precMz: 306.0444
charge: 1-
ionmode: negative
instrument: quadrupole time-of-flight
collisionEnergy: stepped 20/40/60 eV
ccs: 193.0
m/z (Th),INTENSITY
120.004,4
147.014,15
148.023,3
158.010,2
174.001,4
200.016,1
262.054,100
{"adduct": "[M-H]-", "neutral_mass": "307.0514", "formula": "C14H13NO5S", "neutral_losses": "CO2 (carbon dioxide) to 262.054", "rdbe": "9", "smiles": "O=C(O)c1cc2cc(NC(=O)C3COCCO3)ccc2s1", "name": "5-(1,4-dioxane-2-amido)-1-benzothiophene-2-carboxylic acid"}
